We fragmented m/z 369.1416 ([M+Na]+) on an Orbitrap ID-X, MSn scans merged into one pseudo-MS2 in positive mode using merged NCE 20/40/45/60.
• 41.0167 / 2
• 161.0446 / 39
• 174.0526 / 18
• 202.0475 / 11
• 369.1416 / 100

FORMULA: C18H22N2O5
SMILES: COc1ccccc1OCCNC(=O)Cn1cc(OC)c(=O)cc1C
